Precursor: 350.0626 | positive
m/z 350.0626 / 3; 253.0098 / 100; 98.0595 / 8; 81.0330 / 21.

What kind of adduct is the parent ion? [M+H]+
Formula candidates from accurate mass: C15H15N3O3S2 (-0.5 ppm), C10H16ClN7OS2 (+2.0 ppm), C17H16ClNO3S (+4.0 ppm), C10H15F3NO7P (+4.3 ppm); 53 CHNOPSFCl formulas within 5 ppm
Which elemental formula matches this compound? C15H15N3O3S2
Note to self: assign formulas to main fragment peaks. 253.0098 C10H9N2O2S2+; 98.0595 C5H8NO+; 81.0330 C5H5O+
Molecular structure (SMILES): Cc1sc2nc(SCC(=O)NCc3ccco3)[nH]c(=O)c2c1C
Putative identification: 2-[(5,6-dimethyl-4-oxo-3,4-dihydrothieno[2,3-d]pyrimidin-2-yl)sulfanyl]-N-(2-furylmethyl)acetamide
Instrument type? Orbitrap ID-X
CE: 15% (normalized)
